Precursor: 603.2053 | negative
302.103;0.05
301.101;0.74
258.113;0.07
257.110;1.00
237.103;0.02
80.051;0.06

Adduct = [2M-H]-
Neutral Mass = 302.1067
Formula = C16H15FN2O3
Fragments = 80.051 C5H6N-
Rdbe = 10
Name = 6-fluoro-2-(2-methyl-1H-pyrrole-3-carbonyl)-1,2,3,4-tetrahydroisoquinoline-7-carboxylic acid
Smiles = c1c[nH]c(C)c1C(=O)N1CCc2cc(F)c(C(=O)O)cc2C1
Instrument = Bruker timsTOF Pro 2
Collision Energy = stepped 20/40/60 eV
Ccs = 233.6
